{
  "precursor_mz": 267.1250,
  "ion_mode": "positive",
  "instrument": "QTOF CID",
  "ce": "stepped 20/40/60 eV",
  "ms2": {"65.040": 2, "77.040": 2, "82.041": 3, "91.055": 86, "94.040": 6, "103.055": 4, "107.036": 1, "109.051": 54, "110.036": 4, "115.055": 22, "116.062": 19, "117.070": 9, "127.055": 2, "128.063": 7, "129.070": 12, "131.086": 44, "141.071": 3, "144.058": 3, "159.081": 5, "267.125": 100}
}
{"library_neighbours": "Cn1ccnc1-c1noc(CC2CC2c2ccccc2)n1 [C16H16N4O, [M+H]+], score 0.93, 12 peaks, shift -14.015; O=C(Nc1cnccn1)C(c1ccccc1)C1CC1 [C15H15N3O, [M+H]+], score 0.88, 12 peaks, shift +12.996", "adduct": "[M+H]+", "neutral_mass": "266.1168", "candidate_formulas": "C12H23FOS2 (+1.1 ppm), C15H14N4O (+3.6 ppm), C11H19FO6 (+4.3 ppm), C9H16F2N4O3 (-5.0 ppm), C14H18O5 (+8.6 ppm); 20 CHNOPSFCl formulas within 10 ppm", "formula": "C15H14N4O", "precursor_ion": "C15H15N4O+", "diagnostic_ions": "91.055 = benzyl/tropylium", "smiles": "c1ccc(C2CC2Cc2nc(-c3ncc[nH]3)no2)cc1"}
